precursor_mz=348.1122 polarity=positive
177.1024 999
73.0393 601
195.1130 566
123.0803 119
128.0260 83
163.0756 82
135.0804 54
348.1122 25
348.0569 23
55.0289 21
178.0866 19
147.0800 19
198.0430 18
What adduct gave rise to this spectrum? [M+H]+
What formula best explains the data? C17H18ClN3O3
Ion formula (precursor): C17H19ClN3O3+
Formula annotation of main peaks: 195.1130 C10H15N2O2+, 177.1024 C10H13N2O+, 73.0393 C2H5N2O+
Does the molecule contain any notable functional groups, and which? amide, urea, benzene ring, aryl chloride
Give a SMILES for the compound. Cc1cccc(OCC(=O)NNC(=O)Nc2cccc(Cl)c2)c1C
Instrument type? Orbitrap ID-X
Which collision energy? NCE 20
